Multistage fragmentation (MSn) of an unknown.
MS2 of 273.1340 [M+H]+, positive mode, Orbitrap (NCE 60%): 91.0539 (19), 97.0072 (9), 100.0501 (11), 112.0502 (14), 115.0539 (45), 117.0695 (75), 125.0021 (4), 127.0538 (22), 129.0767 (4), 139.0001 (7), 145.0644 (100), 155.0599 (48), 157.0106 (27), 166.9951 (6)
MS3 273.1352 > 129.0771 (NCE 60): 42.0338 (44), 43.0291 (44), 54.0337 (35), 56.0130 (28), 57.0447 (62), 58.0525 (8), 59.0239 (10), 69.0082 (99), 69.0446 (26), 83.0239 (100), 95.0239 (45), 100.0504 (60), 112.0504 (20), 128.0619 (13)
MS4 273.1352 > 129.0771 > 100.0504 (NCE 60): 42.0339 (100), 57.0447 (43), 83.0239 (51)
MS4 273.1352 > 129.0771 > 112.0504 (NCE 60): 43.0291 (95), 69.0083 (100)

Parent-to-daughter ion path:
C14H17N4O2+ -(C10H8O)-> C4H9N4O+ -(CH3N)-> C3H6N3O+
C14H17N4O2+ -(C10H8O)-> C4H9N4O+ -(H3N)-> C4H6N3O+
FORMULA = C14H16N4O2
SMILES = O=C(NCCc1n[nH]c(=O)[nH]1)C1CC1c1ccccc1
